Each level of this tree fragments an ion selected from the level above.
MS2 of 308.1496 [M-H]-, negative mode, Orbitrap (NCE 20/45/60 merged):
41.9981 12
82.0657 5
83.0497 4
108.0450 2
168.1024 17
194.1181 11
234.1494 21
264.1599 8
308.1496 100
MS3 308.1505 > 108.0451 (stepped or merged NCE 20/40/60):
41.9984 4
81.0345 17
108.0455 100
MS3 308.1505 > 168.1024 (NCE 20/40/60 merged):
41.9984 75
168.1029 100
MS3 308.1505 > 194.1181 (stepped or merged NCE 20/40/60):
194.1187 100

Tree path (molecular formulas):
C16H22NO5- -(C10H16O4)-> C6H6NO-
C16H22NO5- -(C7H8O3)-> C9H14NO2-
C16H22NO5- -(C5H6O3)-> C11H16NO2-
Question: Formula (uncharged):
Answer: C16H23NO5
Question: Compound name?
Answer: rac-(3aR,6aR)-5-(4-cyclopropyloxane-4-carbonyl)-hexahydro-1H-furo[3,4-c]pyrrole-3a-carboxylic acid
Question: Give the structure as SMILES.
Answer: O=C(O)C12COCC1CN(C(=O)C1(C3CC3)CCOCC1)C2
